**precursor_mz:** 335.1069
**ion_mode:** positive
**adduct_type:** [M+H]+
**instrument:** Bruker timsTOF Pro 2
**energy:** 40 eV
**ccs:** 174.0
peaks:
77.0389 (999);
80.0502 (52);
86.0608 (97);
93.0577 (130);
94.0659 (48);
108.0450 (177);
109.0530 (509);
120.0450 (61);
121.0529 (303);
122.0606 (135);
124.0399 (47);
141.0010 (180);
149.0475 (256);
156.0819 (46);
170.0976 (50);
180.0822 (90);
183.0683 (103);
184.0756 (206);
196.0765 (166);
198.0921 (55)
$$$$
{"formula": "C16H18N2O4S", "smiles": "CCNC(=O)COc1cccc(NS(=O)(=O)c2ccccc2)c1"}
